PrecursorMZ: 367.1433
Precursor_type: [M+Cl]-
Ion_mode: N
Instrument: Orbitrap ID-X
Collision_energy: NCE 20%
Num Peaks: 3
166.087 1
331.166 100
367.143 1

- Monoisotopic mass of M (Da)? 332.1736
- Possible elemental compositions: C10H26ClFN6O3 (0.0 ppm), C18H24N2O4 (+0.9 ppm), C15H28ClF3O2 (+2.7 ppm), C14H28F3O3P (+3.3 ppm); 19 CHNOPSFCl formulas within 5 ppm
- What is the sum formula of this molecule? C18H24N2O4
- Elemental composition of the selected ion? C18H24ClN2O4-
- Tentative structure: C(=O)(OC)c1ccc(NC(=O)CNC(=O)C2CCCCC2)c(C)c1
